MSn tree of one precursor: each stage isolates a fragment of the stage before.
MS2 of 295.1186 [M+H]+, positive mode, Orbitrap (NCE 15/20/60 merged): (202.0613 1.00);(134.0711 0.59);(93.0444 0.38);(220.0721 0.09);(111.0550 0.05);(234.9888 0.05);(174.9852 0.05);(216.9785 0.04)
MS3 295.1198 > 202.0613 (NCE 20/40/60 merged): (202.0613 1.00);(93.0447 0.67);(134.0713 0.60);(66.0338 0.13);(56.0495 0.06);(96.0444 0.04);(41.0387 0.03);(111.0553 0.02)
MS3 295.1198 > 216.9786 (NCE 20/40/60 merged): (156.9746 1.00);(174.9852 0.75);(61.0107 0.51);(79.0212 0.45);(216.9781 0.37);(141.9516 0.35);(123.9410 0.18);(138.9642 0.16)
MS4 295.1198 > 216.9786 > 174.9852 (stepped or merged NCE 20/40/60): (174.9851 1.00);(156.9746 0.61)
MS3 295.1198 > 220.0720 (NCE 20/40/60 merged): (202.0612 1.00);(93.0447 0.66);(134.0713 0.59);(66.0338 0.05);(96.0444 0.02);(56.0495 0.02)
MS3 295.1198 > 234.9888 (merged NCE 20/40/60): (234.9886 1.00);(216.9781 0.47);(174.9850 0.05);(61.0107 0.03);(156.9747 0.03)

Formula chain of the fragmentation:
C16H15N4O2+ -(C6H7N)-> C10H8N3O2+
{"formula": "C16H14N4O2", "smiles": "Cc1[nH]n(-c2ccccn2)c(=O)c1C(=O)Nc1ccccc1", "name": "DMT1 blocker 1"}
